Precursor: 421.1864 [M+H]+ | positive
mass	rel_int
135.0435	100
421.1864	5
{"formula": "C23H24N4O4", "precursor_ion": "C23H25N4O4+", "diagnostic_ions": "135.0435 = methylenedioxybenzyl or methoxybenzoyl", "smiles": "CCOC(=O)c1nc(N2CCN(Cc3ccc4c(c3)OCO4)CC2)c2ccccc2n1", "name": "ETHYL 4-{4-[(2H-1,3-BENZODIOXOL-5-YL)METHYL]PIPERAZIN-1-YL}QUINAZOLINE-2-CARBOXYLATE", "instrument": "Orbitrap ID-X", "collision_energy": "30% (normalized)"}
